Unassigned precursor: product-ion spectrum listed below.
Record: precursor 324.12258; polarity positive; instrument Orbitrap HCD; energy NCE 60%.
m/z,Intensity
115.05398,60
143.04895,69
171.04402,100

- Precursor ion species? [M+H]+
- Anyone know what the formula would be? C19H17NO4
- Translate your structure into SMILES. COc1ccc(NC(=O)C2=Cc3ccccc3OC=C2)c(OC)c1
